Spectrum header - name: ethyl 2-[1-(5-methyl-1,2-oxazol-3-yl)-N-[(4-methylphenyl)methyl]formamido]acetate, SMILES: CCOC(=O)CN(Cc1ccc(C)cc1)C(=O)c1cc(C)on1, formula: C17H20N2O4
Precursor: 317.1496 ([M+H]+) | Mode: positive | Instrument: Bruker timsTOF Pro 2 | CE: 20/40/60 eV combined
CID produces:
INTENSE (above 30% of base peak) | 105.070
MODERATE (5-30%) | 77.039 79.054 103.055
CCS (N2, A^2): 178.8
